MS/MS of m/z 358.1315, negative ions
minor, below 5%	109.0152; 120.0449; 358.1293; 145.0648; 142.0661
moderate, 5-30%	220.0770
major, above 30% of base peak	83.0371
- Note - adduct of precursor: [M-H]-
- Calculate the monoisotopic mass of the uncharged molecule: 359.1382
- Which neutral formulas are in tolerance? C20H17N5O2 (+1.5 ppm), C12H21N7O4S (+3.4 ppm), C14H27F2NO3S2 (-3.5 ppm), C12H24ClF2N5OS (+8.2 ppm); 68 CHNOPSFCl formulas within 10 ppm
- Elemental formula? C20H17N5O2
- Formula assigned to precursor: C20H16N5O2-
- Structure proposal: O=C(CCc1nc(-c2ccccc2)c(-c2ccccc2)o1)Nc1nnc[nH]1
- MS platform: Bruker timsTOF Pro 2
- CE: 40 eV
- Collision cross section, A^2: 192.5
